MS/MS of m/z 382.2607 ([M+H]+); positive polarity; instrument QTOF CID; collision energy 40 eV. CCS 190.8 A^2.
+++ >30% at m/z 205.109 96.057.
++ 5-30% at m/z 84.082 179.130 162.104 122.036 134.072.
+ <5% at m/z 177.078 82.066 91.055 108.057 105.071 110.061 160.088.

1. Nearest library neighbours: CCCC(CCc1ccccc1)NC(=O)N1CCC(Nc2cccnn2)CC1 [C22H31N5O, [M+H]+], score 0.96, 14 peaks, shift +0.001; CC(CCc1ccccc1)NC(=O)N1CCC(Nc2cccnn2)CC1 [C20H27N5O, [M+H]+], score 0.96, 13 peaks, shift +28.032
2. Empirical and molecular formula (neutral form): C22H31N5O
3. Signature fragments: 91.055 = benzyl/tropylium; 84.082 = tetrahydropyridinium (piperidine type)
4. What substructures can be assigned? urea, benzene ring, piperidine
5. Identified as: N-(2-benzyl-3-methylbutyl)-4-[(pyridazin-3-yl)amino]piperidine-1-carboxamide
6. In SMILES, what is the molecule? CC(C)C(CNC(=O)N1CCC(Nc2cccnn2)CC1)Cc1ccccc1
